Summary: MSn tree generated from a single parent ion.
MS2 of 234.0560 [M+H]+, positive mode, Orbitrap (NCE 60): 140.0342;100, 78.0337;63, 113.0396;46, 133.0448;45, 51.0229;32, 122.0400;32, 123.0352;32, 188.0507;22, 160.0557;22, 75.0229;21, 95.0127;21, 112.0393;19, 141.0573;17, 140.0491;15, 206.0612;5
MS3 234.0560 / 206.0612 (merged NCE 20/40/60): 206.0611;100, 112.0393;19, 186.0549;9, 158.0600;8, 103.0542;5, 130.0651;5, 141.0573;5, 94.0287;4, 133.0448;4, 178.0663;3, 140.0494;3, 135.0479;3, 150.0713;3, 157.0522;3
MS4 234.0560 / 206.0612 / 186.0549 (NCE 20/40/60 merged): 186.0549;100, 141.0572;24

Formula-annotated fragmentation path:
C12H9FNO3+, minus CO gives C11H9FNO2+, minus FH gives C11H8NO2+
- Which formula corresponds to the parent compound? C12H8FNO3
- Write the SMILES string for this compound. O=C(O)c1ccc(=O)n(-c2cccc(F)c2)c1
- What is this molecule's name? 1-(3-fluorophenyl)-6-oxo-1,6-dihydropyridine-3-carboxylic acid
